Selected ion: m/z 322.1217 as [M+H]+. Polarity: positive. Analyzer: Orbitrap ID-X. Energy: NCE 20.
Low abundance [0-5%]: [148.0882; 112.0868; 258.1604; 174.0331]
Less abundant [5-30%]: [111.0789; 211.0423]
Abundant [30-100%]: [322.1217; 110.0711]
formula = C15H19N3O3S
smiles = CN(c1ccn(C)n1)S(=O)(=O)c1ccc2c(c1)CC(C)(C)O2
